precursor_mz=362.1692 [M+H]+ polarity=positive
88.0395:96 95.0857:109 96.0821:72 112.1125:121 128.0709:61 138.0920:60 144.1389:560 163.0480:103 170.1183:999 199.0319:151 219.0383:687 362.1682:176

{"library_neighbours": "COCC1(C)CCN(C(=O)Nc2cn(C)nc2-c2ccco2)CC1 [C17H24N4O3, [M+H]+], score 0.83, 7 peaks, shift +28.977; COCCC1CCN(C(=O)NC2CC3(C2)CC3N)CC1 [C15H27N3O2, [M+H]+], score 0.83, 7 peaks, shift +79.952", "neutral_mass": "361.1613", "candidate_formulas": "C16H22F3N3O3 (+1.7 ppm), C18H23N3O5 (-5.1 ppm), C13H26F3N3O3S (-7.7 ppm), C14H30ClFNO4P (+9.5 ppm); 67 CHNOPSFCl formulas within 10 ppm", "formula": "C16H22F3N3O3", "fragments": "219.0383 C8H6F3N2O2+; 199.0319 C8H5F2N2O2+; 170.1183 C9H16NO2+; 163.0480 C6H6F3N2+; 144.1389 C8H18NO+; 112.1125 C7H14N+; 96.0821 C6H10N+; 95.0857 C7H11+", "rdbe": "6", "smiles": "COCC1(C)CCN(C(=O)Nc2cccn(CC(F)(F)F)c2=O)CC1", "instrument": "Bruker timsTOF Pro 2", "collision_energy": "stepped 20/40/60 eV", "ccs": "183.0"}
